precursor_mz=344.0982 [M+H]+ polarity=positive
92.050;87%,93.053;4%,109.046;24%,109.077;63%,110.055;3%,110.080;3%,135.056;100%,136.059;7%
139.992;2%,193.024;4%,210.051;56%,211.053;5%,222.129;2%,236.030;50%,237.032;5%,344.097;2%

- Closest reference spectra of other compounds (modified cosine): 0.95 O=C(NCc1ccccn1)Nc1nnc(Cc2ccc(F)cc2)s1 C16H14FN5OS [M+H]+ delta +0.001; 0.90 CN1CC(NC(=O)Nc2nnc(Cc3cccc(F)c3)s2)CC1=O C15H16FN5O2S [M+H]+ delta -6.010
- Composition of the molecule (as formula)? C16H14FN5OS
- Identify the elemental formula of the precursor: C16H15FN5OS+
- What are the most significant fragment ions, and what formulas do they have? 236.030 C10H7FN3OS+, 210.051 C9H9FN3S+, 193.024 C9H6FN2S+, 135.056 C7H7N2O+, 109.046 C7H6F+
- Please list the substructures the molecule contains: urea, benzene ring, pyridine, aryl fluoride
- In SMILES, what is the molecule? n1nc(NC(=O)NCc2ccccn2)sc1Cc1cccc(F)c1
- Name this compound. 3-{5-[(3-fluorophenyl)methyl]-1,3,4-thiadiazol-2-yl}-1-[(pyridin-2-yl)methyl]urea
- Which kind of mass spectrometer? Bruker timsTOF Pro 2
- Energy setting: stepped 20/40/60 eV
- Collision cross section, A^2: 182.9
